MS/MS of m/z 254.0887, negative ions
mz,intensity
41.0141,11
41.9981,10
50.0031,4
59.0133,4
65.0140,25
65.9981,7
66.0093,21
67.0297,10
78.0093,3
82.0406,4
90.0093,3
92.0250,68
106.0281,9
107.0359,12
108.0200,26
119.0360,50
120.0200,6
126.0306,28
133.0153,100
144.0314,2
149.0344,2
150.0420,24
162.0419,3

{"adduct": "[M-H]-", "formula": "C9H13N5O4", "fragments": "150.0420 C5H4N5O-, 133.0153 C5HN4O-, 119.0360 C5H3N4-", "rdbe": "6", "class": "Imidazopyrimidines / Purines and purine derivatives", "np_class": "Alkaloids > Pseudoalkaloids", "groups": "alcohol, imidazole, pyrimidine", "smiles": "Nc1nc(=O)c2ncn(COC(CO)CO)c2[nH]1", "name": "Ganciclovir", "reported_from": "Homo sapiens, Acremonium persicinum", "instrument": "Orbitrap ID-X", "collision_energy": "NCE 60"}
